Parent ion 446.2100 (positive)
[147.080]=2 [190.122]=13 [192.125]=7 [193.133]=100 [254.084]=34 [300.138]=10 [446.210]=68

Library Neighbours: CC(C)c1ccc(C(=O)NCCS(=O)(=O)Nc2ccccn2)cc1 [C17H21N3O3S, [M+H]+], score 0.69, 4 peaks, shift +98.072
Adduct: [M+H]+
Neutral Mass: 445.2035
Formula: C23H31N3O4S
Precursor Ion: C23H32N3O4S+
Fragments: 254.084 C12H16NO3S+, 193.133 C11H17N2O+, 190.122 C12H16NO+
Groups: amide, methoxy, aniline nitrogen, sulfonamide, benzene ring, piperazine
Smiles: COc1ccccc1N1CCN(S(=O)(=O)CCNC(=O)CCCc2ccccc2)CC1
Instrument: Orbitrap ID-X
Collision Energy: NCE 20%
